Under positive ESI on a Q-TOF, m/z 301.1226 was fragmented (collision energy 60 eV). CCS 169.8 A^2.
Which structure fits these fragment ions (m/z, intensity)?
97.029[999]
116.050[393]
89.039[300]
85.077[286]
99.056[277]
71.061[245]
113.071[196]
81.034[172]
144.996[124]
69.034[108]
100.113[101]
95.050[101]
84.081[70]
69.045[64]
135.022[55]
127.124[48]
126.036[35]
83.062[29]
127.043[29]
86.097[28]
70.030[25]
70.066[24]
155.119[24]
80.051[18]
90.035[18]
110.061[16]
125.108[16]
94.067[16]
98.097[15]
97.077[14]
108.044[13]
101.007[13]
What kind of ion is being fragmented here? [M+H]+
Assigned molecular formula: C13H20N2O4S
What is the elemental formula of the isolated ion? C13H21N2O4S+
Functional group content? lactam, sulfonamide, piperazine, furan
Candidate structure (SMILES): CC(C)CN1CCN(S(=O)(=O)c2ccc(C)o2)CC1=O
